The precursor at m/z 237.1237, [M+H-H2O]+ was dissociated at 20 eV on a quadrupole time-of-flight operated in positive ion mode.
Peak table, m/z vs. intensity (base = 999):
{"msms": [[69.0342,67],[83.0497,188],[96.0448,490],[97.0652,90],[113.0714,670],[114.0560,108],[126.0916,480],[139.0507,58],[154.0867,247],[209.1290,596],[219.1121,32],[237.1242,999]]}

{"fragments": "209.1290 C11H17N2O2+; 154.0867 C8H12NO2+; 126.0916 C7H12NO+; 113.0714 C5H9N2O+; 96.0448 C5H6NO+", "formula": "C12H18N2O4", "smiles": "Cc1conc1CNC(=O)CC(C)(C)CC(=O)O", "name": "3,3-dimethyl-4-{[(4-methyl-1,2-oxazol-3-yl)methyl]carbamoyl}butanoic acid"}
